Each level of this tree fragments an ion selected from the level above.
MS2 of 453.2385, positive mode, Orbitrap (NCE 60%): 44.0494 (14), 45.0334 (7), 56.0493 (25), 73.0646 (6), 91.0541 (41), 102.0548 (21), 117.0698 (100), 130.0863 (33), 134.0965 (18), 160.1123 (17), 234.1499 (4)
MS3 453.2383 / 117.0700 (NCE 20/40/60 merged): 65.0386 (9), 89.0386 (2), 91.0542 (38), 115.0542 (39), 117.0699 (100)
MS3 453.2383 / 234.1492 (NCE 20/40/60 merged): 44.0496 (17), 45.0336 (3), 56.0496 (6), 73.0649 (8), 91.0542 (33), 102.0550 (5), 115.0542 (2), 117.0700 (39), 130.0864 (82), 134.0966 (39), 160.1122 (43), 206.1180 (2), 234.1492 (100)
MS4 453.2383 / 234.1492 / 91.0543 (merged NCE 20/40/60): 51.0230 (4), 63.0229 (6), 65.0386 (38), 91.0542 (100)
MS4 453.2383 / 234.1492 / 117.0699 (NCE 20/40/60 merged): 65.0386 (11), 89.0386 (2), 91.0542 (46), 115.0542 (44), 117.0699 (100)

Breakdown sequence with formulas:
C26H33N2O5+, minus C17H24N2O5 gives C9H9+
C26H33N2O5+, minus C12H13NO3 gives C14H20NO2+, minus C7H13NO2 gives C7H7+
C26H33N2O5+, minus C12H13NO3 gives C14H20NO2+, minus C5H11NO2 gives C9H9+
1. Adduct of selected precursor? [M+H]+
2. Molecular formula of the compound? C26H32N2O5
3. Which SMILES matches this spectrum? CCOC(=O)C(CCc1ccccc1)NC(C)C(=O)N(CC(=O)O)C1Cc2ccccc2C1
4. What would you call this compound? Delapril
